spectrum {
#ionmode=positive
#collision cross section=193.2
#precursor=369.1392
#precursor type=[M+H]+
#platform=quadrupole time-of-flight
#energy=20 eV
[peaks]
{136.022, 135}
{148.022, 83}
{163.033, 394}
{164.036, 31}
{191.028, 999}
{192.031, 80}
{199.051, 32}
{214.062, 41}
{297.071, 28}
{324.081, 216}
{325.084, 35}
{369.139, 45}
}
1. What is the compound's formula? C19H20N4O2S
2. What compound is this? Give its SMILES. COc1ccc(-c2nc(C#N)c(NCC(c3cccs3)N(C)C)o2)cc1
3. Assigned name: 5-{[2-(dimethylamino)-2-(thiophen-2-yl)ethyl]amino}-2-(4-methoxyphenyl)-1,3-oxazole-4-carbonitrile
